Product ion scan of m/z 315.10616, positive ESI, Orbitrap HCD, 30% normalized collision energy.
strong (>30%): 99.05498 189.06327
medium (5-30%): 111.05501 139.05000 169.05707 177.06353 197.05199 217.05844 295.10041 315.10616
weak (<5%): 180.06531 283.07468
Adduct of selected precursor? [M+H]+. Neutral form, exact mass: 314.0991. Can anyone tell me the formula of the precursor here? C13H14F3N4O2+. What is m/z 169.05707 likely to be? C8H7F2N2+. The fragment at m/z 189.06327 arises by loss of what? C5H6N2O2. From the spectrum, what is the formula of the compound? C13H13F3N4O2. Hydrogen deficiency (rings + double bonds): 8. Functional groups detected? amide; pyrazole; trifluoromethyl. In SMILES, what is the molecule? Cc1cc(NC(=O)Cn2nc(C(F)(F)F)cc2C2CC2)no1.
